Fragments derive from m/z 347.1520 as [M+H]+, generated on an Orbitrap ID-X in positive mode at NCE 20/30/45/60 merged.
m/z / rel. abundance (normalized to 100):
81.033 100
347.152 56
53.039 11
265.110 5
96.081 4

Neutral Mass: 346.1448
Precursor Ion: C19H24ClN2O2+
Fragments: 265.110 C14H18ClN2O+, 96.081 C6H10N+, 81.033 C5H5O+, 53.039 C4H5+
Formula: C19H23ClN2O2
Rdbe: 9
Groups: amide; tertiary amine; benzene ring; piperidine; furan; aryl chloride
Smiles: O=C(Cc1ccc(Cl)cc1)NCC1CCN(Cc2ccco2)CC1
